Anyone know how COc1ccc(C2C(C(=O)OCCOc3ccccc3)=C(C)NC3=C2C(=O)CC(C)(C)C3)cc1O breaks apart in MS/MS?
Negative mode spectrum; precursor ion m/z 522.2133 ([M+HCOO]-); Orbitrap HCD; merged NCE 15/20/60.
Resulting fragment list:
strong (>30%): 93.034
medium (5-30%): 322.109 476.208
weak (<5%): 323.116 338.140
